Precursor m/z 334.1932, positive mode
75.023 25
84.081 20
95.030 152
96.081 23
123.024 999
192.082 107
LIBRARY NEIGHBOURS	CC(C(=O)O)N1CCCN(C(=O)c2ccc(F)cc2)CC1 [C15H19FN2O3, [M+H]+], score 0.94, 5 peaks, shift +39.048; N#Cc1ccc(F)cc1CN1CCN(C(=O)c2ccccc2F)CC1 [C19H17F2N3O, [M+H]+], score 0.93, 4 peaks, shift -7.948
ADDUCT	[M+H]+
FORMULA	C18H24FN3O2
PRECURSOR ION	C18H25FN3O2+
FRAGMENTS	192.082 C11H11FNO+; 123.024 C7H4FO+; 95.030 C6H4F+
RDBE	8
SMILES	O=C(NC1CCN(CC(=O)N2CCCC2)CC1)c1ccccc1F
INSTRUMENT	Bruker timsTOF Pro 2
COLLISION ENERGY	60 eV
CCS	185.3
